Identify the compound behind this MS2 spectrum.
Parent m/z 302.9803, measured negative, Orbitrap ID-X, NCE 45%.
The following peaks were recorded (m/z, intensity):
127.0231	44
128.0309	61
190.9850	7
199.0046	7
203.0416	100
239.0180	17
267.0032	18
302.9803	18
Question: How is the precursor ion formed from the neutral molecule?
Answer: [M-H]-
Question: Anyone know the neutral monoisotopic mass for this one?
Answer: 303.9885
Question: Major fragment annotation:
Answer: 267.0032 C11H5F2N2O2S-; 128.0309 C6H4F2N-; 127.0231 C6H3F2N-
Question: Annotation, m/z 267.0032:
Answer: C11H5F2N2O2S-
Question: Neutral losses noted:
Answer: ClH (hydrogen chloride) to 267.0032
Question: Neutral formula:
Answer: C11H7ClF2N2O2S
Question: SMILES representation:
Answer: O=S(=O)(Nc1ccc(F)c(F)c1)c1cccnc1Cl
